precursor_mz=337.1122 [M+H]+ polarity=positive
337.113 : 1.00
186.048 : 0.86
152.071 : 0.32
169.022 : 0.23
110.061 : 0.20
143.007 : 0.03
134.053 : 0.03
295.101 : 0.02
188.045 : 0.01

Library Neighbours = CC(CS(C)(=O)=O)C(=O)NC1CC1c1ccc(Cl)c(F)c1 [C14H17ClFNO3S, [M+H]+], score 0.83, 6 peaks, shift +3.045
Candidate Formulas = C17H18ClFN2O2 (+2.5 ppm), C16H18FN2O3P (+3.0 ppm), C14H22Cl2F4 (+4.3 ppm), C13H16F4N4S (+5.2 ppm), C16H26Cl2OS (-9.6 ppm); 84 CHNOPSFCl formulas within 10 ppm
Formula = C17H18ClFN2O2
Fragments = 186.048 C9H10ClFN+, 169.022 C9H7ClF+, 152.071 C8H10NO2+, 110.061 C6H8NO+
Smiles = n1oc(C)c(CCC(=O)NC2CC2c2ccc(Cl)c(F)c2)c1C
Name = N-[(1R,2S)-2-(4-chloro-3-fluorophenyl)cyclopropyl]-3-(3,5-dimethyl-1,2-oxazol-4-yl)propanamide
Instrument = Bruker timsTOF Pro 2
Collision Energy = 20 eV
Ccs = 184.1
